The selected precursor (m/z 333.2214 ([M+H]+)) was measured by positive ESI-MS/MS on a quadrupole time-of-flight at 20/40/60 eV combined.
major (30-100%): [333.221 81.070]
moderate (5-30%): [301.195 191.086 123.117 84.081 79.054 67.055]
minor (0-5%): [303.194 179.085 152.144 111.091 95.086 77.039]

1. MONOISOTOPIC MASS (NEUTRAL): 332.2134
2. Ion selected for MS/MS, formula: C16H33N2O3S+
3. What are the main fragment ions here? 301.195 C15H29N2O2S+; 123.117 C9H15+; 84.081 C5H10N+; 81.070 C6H9+; 79.054 C6H7+
4. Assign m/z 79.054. C6H7+
5. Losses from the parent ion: CH4O (methanol) to 301.195
6. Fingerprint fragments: 84.081 = tetrahydropyridinium (piperidine type)
7. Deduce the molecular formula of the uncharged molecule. C16H32N2O3S
8. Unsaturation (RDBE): 2
9. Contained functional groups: methoxy; tertiary amine; sulfonamide; piperidine
10. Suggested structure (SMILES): COCCC1(CN2CCCC(NS(C)(=O)=O)C2)CCCCC1
11. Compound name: N-(1-{[1-(2-methoxyethyl)cyclohexyl]methyl}piperidin-3-yl)methanesulfonamide
